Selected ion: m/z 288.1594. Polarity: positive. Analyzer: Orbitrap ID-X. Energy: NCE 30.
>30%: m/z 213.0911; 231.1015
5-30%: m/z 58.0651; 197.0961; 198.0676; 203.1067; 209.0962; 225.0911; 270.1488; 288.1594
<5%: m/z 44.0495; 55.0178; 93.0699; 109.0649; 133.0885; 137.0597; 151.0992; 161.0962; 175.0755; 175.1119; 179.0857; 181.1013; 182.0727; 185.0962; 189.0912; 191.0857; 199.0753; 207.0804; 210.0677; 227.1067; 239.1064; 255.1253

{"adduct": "[M+H]+", "candidate_formulas": "C17H21NO3 (-0.1 ppm), C15H23F2NS (+0.7 ppm), C9H23ClFN5O2 (-1.1 ppm), C12H24F3NOS (-3.3 ppm); 11 CHNOPSFCl formulas within 5 ppm", "formula": "C17H21NO3", "precursor_ion": "C17H22NO3+", "fragments": "270.1488 C17H20NO2+, 231.1015 C14H15O3+, 225.0911 C15H13O2+, 213.0911 C14H13O2+, 58.0651 C3H8N+", "class": "Amaryllidaceae alkaloids / Galanthamine-type amaryllidaceae alkaloids", "name": "galanthamine", "smiles": "COc1ccc2c3c1OC1CC(O)C=CC31CCN(C)C2", "main_family": "Amaryllidaceae"}
